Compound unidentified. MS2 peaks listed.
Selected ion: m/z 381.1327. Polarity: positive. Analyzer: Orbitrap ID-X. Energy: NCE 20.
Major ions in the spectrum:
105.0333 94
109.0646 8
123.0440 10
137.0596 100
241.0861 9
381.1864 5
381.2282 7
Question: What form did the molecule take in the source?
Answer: [M+H-H2O]+
Question: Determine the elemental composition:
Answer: C22H22O7
Question: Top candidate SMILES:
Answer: c1ccccc1C(=O)OCC1=CC(OC)C(O)C(OC(=O)c2ccccc2)C1O
